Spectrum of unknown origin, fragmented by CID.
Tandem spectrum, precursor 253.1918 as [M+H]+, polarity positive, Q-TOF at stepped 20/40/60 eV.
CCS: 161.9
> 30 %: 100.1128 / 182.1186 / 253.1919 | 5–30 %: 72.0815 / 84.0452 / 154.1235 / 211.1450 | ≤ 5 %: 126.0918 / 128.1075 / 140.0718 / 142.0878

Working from [M+H]+: M = 253.1918 - 1.0073 = 252.1845 Da.
Got 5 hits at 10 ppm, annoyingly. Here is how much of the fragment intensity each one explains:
C7H24N8S +0.2 ppm, 90%
C14H24N2O2 +3.0 ppm, 100%
C9H25ClN6 +6.3 ppm, 88%
C7H21FN8O +9.1 ppm, 50%
The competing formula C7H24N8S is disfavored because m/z 84.0452, explained by C14H24N2O2 as C4H6NO+, is not a subformula ion of it.
The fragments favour C14H24N2O2 (+3.0 ppm; RDBE 4).
Main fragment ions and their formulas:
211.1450 C11H19N2O2+, loss of propene (C3H6)
182.1186 C10H16NO2+, loss of C4H9N
100.1128 C6H14N+, loss of C8H11NO2
84.0452 C4H6NO+, loss of C10H19NO
72.0815 C4H10N+, loss of C10H15NO2
Hence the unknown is CCCN(C(=O)C1CC(=O)N(C(C)C)C1)C1CC1, corresponding to C14H24N2O2.
